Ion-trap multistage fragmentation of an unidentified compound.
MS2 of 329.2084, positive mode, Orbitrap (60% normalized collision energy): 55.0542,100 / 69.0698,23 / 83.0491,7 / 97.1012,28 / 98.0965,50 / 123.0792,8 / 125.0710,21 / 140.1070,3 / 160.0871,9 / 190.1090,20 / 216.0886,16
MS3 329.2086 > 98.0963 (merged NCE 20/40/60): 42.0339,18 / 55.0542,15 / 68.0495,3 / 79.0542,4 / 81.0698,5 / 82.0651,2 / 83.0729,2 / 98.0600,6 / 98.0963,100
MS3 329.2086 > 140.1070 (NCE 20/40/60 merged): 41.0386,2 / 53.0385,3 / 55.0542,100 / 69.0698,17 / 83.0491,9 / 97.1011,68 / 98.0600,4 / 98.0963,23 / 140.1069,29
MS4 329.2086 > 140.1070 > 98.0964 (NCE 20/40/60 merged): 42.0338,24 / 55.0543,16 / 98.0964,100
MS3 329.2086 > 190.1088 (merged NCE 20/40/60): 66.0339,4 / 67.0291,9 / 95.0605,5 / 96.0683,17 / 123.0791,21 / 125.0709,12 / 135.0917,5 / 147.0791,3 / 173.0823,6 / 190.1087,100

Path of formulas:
C17H25N6O+ -(C11H13N5O)-> C6H12N+
C17H25N6O+ -(C9H11N5)-> C8H14NO+ -(C2H2O)-> C6H12N+
C17H25N6O+ -(C8H13NO)-> C9H12N5+
Q: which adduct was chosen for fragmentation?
[M+H]+
Formula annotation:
C17H24N6O
Proposed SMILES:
Cc1cc(C)nc(-n2nccc2NC(=O)N2CC(C)CC2(C)C)n1
